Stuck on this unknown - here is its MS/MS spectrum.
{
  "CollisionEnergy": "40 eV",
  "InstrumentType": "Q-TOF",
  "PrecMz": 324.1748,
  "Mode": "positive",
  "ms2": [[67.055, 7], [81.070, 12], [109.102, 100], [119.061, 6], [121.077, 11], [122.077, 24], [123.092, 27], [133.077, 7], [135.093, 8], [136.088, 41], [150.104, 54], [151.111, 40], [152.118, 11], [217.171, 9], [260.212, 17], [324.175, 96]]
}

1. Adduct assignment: [M+H]+
2. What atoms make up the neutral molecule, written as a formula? C16H25N3O2S
3. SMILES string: Cn1ncc2c1CCCN(S(=O)(=O)CC13CCC(CC1)C3)C2
4. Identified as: 5-({bicyclo[2.2.1]heptan-1-yl}methanesulfonyl)-1-methyl-1H,4H,5H,6H,7H,8H-pyrazolo[4,3-c]azepine
